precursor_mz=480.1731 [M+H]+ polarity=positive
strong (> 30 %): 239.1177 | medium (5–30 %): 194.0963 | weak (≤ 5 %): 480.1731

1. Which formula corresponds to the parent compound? C26H23F2N3O4
2. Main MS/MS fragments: 239.1177 C15H15N2O+; 194.0963 C14H12N+
3. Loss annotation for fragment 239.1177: C11H9F2NO3
4. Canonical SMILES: CC(NC(=O)C(O)c1cc(F)cc(F)c1)C(=O)NC1C(=O)N(C)c2ccccc2-c2ccccc21
5. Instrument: Orbitrap ID-X
6. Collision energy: NCE 15
